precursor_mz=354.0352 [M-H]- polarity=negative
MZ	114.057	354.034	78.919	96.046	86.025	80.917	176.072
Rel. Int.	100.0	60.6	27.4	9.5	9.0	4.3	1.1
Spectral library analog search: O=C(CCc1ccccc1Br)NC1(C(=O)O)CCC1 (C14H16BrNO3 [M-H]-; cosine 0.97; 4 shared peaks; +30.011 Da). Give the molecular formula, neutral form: C15H18BrNO4. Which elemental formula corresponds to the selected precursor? C15H17BrNO4-. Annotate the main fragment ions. 114.057 C5H8NO2-; 96.046 C5H6NO-; 86.025 C3H4NO2-; 78.919 Br-. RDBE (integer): 7. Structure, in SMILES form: COc1ccc(CCC(=O)NC2(C(=O)O)CCC2)cc1Br. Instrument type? Bruker timsTOF Pro 2. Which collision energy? 20/40/60 eV combined. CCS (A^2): 175.0.
